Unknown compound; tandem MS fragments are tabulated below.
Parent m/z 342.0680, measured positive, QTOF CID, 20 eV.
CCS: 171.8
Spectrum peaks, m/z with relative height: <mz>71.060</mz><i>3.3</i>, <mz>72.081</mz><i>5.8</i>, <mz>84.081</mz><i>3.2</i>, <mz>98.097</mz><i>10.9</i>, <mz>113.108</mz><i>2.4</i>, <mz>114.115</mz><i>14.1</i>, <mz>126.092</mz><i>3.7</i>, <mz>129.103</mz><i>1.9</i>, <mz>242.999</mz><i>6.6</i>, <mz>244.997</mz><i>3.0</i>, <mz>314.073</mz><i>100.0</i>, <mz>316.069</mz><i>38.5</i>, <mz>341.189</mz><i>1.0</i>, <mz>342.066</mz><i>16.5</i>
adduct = [M+H]+
neutral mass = 341.0601
precursor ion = C14H17ClN3O3S+
fragments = 314.073 C13H17ClN3O2S+; 242.999 C9H8ClN2O2S+; 114.115 C6H14N2+; 98.097 C6H12N+; 72.081 C4H10N+
neutral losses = CO (carbon monoxide) to 314.073
formula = C14H16ClN3O3S
rdbe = 8
groups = lactam, nitrile, sulfonamide, benzene ring, piperazine, aryl chloride
smiles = CCCC1C(=O)NCCN1S(=O)(=O)c1ccc(Cl)cc1C#N
name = 5-chloro-2-[(3-oxo-2-propylpiperazin-1-yl)sulfonyl]benzonitrile
